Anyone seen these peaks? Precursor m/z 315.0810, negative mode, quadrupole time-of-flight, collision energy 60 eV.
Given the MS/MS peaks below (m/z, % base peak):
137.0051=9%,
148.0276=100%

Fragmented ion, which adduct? [M-H]-. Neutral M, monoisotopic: 316.0882. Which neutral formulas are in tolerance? C16H16N2O3S (+0.4 ppm), C9H16N8OS2 (-1.8 ppm), C14H13FN6S (-7.5 ppm); 66 CHNOPSFCl formulas within 10 ppm. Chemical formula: C16H16N2O3S. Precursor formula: C16H15N2O3S-. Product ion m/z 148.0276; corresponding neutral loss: C9H11OS. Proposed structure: COc1ccc(CNc2ccc3oc(=O)[nH]c3c2)cc1SC.
